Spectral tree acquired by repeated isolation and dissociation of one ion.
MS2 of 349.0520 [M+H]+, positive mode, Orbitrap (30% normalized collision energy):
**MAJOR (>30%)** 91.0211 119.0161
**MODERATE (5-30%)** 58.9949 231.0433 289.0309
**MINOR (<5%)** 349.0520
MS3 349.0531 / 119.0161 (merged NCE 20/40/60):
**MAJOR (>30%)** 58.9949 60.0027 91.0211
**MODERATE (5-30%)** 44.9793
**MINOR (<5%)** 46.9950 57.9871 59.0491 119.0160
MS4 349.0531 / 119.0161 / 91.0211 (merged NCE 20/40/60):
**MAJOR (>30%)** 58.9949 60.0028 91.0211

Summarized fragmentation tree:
C15H14ClN4O2S+, minus C11H7ClN4 gives C4H7O2S+, minus CO gives C3H7OS+
Best-fit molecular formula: C15H13ClN4O2S
SMILES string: COC(=O)C(C)Sc1ccc2nnc(-c3ccc(Cl)cc3)n2n1
